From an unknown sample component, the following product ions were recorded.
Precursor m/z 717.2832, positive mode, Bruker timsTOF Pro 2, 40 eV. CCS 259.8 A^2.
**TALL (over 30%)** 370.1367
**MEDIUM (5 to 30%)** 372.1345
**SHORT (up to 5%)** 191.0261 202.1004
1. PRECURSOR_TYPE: [2M+Na]+
2. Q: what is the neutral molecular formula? C18H22FN3OS
3. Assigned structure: C(CC)(NC(=O)N(Cc1ccccc1F)C1CCC1)c1nccs1
